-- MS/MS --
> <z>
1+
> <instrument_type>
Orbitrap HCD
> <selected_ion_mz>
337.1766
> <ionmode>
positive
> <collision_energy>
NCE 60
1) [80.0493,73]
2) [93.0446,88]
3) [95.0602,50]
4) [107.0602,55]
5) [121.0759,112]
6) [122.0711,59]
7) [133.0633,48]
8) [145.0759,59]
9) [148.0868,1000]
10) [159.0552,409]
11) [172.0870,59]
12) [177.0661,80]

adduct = [M+H]+
neutral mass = 336.1699
formula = C18H20N6O
precursor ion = C18H21N6O+
fragments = 159.0552 C9H7N2O+; 148.0868 C8H10N3+; 121.0759 C7H9N2+
groups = amide; benzene ring; pyrazole
smiles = Cc1ccc(N2CC(N(C)C(=O)c3nn(C)c4ccccc34)C2)nn1
name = N,1-dimethyl-N-[1-(6-methylpyridazin-3-yl)azetidin-3-yl]-1H-indazole-3-carboxamide
